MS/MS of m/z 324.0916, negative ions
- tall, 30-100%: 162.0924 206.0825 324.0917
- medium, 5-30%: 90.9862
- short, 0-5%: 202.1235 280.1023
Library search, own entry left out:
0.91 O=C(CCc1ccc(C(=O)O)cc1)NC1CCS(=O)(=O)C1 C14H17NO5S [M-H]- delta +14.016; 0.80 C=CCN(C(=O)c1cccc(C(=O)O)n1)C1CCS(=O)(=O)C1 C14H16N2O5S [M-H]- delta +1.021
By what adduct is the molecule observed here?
[M-H]-
Identify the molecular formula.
C15H19NO5S
Label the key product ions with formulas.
280.1023 C14H18NO3S-; 206.0825 C11H12NO3-; 162.0924 C10H12NO-; 90.9862 C2H3O2S-
Which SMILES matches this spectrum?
O=C(c1cccc(C(=O)O)c1)N(CCC)C1CCS(=O)(=O)C1
Instrument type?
Bruker timsTOF Pro 2
Energy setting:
20 eV
CCS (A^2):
180.3
